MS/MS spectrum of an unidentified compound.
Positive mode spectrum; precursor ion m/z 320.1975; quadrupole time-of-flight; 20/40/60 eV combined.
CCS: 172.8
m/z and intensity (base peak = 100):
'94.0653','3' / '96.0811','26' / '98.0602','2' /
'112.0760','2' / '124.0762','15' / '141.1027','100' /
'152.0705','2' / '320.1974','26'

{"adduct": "[M+H]+", "formula": "C17H25N3O3", "smiles": "COc1ccc(CCNC(=O)C(C)N2CCC(C(N)=O)C2)cc1"}
